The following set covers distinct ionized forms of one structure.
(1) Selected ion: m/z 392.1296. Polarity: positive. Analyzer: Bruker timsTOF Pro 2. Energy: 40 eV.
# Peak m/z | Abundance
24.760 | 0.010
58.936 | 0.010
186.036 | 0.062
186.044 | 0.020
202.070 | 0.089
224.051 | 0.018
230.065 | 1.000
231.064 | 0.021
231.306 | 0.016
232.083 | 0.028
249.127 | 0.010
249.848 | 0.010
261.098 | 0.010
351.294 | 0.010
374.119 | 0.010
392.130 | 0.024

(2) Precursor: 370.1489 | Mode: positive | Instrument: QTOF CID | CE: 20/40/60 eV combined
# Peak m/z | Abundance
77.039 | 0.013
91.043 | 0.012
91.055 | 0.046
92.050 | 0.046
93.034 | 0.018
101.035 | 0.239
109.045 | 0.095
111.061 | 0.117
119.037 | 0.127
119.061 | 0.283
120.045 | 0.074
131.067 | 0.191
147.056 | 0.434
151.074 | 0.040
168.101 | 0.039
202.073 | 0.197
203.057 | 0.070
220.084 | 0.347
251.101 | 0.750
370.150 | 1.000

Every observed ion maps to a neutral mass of 369.1404 from 392.1296 as [M+Na]+, 369.1416 from 370.1489 as [M+H]+.
Question: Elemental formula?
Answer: C16H18F3N5O2
Question: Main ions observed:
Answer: from the [M+H]+ precursor, 220.084 C9H10N5O2+, 203.057 C9H7N4O2+, 131.067 C7H9F2+, 111.061 C7H8F+, 109.045 C7H6F+
Question: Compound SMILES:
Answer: O=C(Cn1nnn(-c2ccccc2)c1=O)NC1CCC(C(F)(F)F)CC1
